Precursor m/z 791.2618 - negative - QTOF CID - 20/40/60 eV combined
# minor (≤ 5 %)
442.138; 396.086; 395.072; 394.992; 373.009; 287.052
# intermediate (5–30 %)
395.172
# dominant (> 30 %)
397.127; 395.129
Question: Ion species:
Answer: [2M-H]-
Question: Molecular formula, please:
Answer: C21H21ClN4O2
Question: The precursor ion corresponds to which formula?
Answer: C42H41Cl2N8O4-
